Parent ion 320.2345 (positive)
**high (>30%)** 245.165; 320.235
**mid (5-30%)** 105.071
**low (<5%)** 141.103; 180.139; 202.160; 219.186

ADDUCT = [M+H]+
CANDIDATE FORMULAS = C16H34NO3P (-1.3 ppm), C17H34ClNO2 (-1.8 ppm), C18H29N3O2 (+3.9 ppm), C15H33N3O2S (-6.7 ppm), C13H27F2N7 (-7.4 ppm); 10 CHNOPSFCl formulas within 10 ppm
FORMULA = C18H29N3O2
PRECURSOR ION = C18H30N3O2+
GROUPS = alcohol; tertiary amine; urea; benzene ring; piperidine
SMILES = Cc1ccc(CN2CCC(CNC(=O)NCC(C)O)CC2)cc1
INSTRUMENT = Bruker timsTOF Pro 2
COLLISION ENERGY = 20 eV
CCS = 180.6
